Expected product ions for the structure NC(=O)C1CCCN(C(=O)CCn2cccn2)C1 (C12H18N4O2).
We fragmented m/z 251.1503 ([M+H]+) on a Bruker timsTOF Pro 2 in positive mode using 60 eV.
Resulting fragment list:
+ 0-5%: m/z 77.038; 81.059; 94.066; 67.041; 79.055; 108.033; 82.068; 80.051; 100.074
++ 5-30%: m/z 69.045; 124.076; 69.069; 96.081
+++ 30-100%: m/z 84.081; 112.076
